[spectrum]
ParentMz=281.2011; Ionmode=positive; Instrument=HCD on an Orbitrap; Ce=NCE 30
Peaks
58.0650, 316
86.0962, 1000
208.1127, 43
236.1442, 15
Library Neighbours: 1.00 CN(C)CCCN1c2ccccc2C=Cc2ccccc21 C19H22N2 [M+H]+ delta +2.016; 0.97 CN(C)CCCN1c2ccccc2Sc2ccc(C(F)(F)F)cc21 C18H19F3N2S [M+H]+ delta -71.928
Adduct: [M+H]+
Neutral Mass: 280.1939
Candidate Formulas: C19H24N2 (-0.4 ppm), C9H22F2N8 (+1.0 ppm), C11H28N4O2S (+1.9 ppm), C16H25FN2O (-4.5 ppm)
Formula: C19H24N2
Class: Dibenzazepines
Smiles: C1Cc2ccccc2N(CCCN(C)C)c2ccccc21
Name: imipramine
